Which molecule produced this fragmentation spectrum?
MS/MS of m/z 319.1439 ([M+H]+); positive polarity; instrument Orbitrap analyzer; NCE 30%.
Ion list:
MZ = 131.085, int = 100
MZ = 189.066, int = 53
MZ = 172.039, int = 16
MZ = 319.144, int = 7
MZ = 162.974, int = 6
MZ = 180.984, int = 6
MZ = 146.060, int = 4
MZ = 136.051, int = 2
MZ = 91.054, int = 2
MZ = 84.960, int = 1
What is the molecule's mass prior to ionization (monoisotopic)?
318.1368
What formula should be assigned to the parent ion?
C20H19N2O2+
MS2 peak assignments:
189.066 C10H9N2O2+, 172.039 C10H6NO2+, 146.060 C9H8NO+, 131.085 C10H11+
Note: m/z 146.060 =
C9H8NO+
Single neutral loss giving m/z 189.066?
C10H10
Give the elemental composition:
C20H18N2O2
Calculate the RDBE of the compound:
13
Notes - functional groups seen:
amide, benzene ring, pyridine
Translate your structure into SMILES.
CC1Cc2ccccc2C1NC(=O)c1c[nH]c(=O)c2ccccc12
